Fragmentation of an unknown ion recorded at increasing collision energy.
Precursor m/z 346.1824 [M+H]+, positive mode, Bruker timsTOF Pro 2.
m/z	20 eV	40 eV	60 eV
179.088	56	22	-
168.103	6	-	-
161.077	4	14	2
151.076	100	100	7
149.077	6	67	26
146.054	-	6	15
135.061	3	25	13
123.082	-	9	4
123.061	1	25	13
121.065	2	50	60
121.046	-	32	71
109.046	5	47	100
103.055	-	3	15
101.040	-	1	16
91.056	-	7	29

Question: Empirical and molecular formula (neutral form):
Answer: C20H24FNO3
Question: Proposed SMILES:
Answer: COc1ccc(OC)c(CNC2(c3ccc(F)cc3)CCOCC2)c1
Question: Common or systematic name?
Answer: N-[(2,5-dimethoxyphenyl)methyl]-4-(4-fluorophenyl)oxan-4-amine
